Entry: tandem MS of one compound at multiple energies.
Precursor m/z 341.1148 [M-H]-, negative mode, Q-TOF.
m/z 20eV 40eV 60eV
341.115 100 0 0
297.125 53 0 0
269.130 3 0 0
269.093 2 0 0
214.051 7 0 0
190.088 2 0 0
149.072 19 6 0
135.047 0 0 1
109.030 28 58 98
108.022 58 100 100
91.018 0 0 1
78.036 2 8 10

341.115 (C18H17N2O5-) rules the low-energy spectrum, and 108.022 (C6H4O2-) rules the high-energy one.
Formula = C18H18N2O5
Smiles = CCN(CC1COc2ccccc2O1)C(=O)c1ccc(C(=O)O)nc1
